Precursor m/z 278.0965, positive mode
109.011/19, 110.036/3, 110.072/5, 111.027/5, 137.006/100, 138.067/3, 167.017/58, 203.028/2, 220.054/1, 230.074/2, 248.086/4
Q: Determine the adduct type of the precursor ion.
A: [M+H]+
Q: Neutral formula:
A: C13H15N3O2S
Q: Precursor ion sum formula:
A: C13H16N3O2S+
Q: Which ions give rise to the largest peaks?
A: 248.086 C12H14N3OS+; 167.017 C8H7O2S+; 138.067 C6H8N3O+; 137.006 C7H5OS+; 111.027 C6H7S+; 110.072 C5H8N3+; 109.011 C6H5S+
Q: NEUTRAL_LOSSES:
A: CH2O (formaldehyde) to 248.086
Q: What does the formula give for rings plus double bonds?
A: 8
Q: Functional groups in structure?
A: amide; thiophene; pyrazole
Q: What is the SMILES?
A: CCn1cc(NC(=O)c2cc3c(s2)CCOC3)cn1
Q: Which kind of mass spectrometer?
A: Bruker timsTOF Pro 2
Q: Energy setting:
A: 40 eV
Q: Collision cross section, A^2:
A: 172.1
